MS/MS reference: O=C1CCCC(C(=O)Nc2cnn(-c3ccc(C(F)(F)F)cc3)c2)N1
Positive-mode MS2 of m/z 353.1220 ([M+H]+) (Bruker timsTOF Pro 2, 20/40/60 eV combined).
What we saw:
353.123	100
228.075	79
98.061	65
174.053	6
201.064	5
181.058	3
211.048	3
172.037	3
184.039	2
70.066	2
